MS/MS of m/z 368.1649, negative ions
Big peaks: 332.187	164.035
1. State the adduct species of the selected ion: [M+Cl]-
2. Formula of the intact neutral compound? C20H23N5
3. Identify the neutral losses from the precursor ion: ClH (hydrogen chloride) to 332.187
4. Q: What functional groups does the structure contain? tertiary amine, benzene ring, pyrrolidine, pyrimidine
5. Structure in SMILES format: Cc1cc2ncnc(N3CC4CN(Cc5ccccc5)CC4C3)c2[nH]1
6. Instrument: Orbitrap ID-X
7. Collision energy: NCE 15/20/60 merged
